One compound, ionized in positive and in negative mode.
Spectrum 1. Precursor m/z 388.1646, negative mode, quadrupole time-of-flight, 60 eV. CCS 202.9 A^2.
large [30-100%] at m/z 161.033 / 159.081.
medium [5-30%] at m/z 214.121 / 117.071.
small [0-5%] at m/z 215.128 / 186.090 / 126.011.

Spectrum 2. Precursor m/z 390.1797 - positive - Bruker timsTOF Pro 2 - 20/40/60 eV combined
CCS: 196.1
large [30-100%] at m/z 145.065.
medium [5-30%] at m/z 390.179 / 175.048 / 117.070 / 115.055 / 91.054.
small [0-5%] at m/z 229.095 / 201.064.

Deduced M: 389.1719 from 388.1646 as [M-H]-; 389.1724 from 390.1797 as [M+H]+.
formula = C21H22F3N3O
fragments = from the [M+H]+ precursor, 175.048 C7H6F3N2+; 145.065 C10H9O+; 117.070 C9H9+; 115.055 C9H7+; 91.054 C7H7+
smiles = O=C(NC1CCN(c2ccc(C(F)(F)F)cn2)CC1)c1ccc2c(c1)CCC2
